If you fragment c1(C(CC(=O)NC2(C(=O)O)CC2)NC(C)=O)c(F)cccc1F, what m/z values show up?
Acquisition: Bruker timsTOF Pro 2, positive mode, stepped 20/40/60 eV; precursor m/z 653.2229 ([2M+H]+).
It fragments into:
* 100.0390 / 2
* 128.0355 / 3
* 222.0712 / 4
* 226.0674 / 69
* 268.0784 / 2
* 327.1156 / 100
Ion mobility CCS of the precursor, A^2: 242.6
